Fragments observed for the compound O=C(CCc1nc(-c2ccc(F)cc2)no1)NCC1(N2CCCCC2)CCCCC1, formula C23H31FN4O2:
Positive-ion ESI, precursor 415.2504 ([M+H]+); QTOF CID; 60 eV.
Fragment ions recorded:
# tall, above 30% of base peak
86.097, 95.086, 148.056
# medium, 5-30%
72.045, 93.070, 95.029, 100.040, 137.051, 191.062
# short, below 5%
112.113, 163.067, 174.035
Collision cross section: 191.3
